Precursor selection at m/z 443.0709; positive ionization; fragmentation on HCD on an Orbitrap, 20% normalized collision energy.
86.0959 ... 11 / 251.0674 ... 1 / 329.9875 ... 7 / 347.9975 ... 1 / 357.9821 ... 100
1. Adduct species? [M+H]+
2. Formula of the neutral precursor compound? C20H19BrN4O3
3. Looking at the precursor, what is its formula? C20H20BrN4O3+
4. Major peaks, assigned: 357.9821 C15H9BrN3O3+, 329.9875 C14H9BrN3O2+, 86.0959 C5H12N+
5. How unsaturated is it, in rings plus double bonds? 13
6. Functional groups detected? amide; benzene ring; pyridine; aryl bromide
7. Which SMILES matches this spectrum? O=C(Cn1cc(-c2nc(-c3cccc(Br)c3)no2)ccc1=O)NC1CCCC1
